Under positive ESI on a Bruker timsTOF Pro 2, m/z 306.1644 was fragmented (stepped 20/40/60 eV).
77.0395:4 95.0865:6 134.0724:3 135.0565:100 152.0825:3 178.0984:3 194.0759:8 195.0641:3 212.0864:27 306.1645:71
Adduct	[M+H]+
Neutral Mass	305.1562
Formula	C16H23N3OS
Precursor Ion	C16H24N3OS+
Smiles	O=C(c1n[nH]c2c1CCC2)N1CCSC2(CCCCC2)C1
Name	4-{1H,4H,5H,6H-cyclopenta[c]pyrazole-3-carbonyl}-1-thia-4-azaspiro[5.5]undecane
